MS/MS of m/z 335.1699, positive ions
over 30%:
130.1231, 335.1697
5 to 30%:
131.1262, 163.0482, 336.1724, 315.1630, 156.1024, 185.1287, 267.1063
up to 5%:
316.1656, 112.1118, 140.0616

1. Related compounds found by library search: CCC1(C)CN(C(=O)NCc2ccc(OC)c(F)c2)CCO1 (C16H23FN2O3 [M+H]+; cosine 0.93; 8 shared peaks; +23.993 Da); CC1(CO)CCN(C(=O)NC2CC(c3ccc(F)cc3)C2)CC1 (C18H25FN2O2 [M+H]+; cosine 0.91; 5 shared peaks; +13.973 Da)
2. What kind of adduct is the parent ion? [M+H]+
3. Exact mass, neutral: 334.1617
4. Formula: C14H21F3N4O2
5. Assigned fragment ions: 315.1630 C14H21F2N4O2+; 185.1287 C9H17N2O2+; 163.0482 C6H6F3N2+; 156.1024 C8H14NO2+; 130.1231 C7H16NO+
6. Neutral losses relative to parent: FH (hydrogen fluoride) to 315.1630
7. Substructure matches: urea; morpholine; pyrazole; trifluoromethyl
8. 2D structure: Cn1cc(CNC(=O)N2CCOC(C)(CC)C2)c(C(F)(F)F)n1
9. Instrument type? Bruker timsTOF Pro 2
10. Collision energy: 20 eV
11. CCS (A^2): 173.0
